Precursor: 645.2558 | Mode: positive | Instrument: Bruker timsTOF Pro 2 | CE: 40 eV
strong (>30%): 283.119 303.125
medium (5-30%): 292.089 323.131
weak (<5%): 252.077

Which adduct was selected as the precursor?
[2M+H]+
Mass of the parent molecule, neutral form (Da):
322.1241
Give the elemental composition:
C15H16F2N4O2
Structure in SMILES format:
CNC(=O)c1ccc(C)c(NC(=O)c2cn(C)nc2C(F)F)c1
